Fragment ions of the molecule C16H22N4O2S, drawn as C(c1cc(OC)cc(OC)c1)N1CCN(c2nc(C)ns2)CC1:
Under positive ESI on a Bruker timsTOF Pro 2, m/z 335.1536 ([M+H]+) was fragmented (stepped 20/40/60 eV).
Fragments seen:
MZ:
77.038; 91.055; 103.053; 121.062; 121.065; 151.076; 158.079; 335.153
Relative:
143; 160; 23; 25; 54; 1000; 35; 339
ann:
C6H5+; C7H7+; C8H7+; -; C8H9O+; C9H11O2+; -; C16H23N4O2S+
